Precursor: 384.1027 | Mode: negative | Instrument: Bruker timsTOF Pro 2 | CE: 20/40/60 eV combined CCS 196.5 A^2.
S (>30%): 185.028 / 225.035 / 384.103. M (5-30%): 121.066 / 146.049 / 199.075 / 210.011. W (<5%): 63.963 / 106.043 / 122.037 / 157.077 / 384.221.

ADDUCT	[M-H]-
FRAGMENTS	185.028 C8H9O3S-; 146.049 C8H6N2O-; 121.066 C8H9O-
FORMULA	C19H19N3O4S
RDBE	12
SMILES	COc1ccc(S(=O)(=O)Nc2nnc(-c3ccc4c(c3)CCC4)o2)c(C)c1
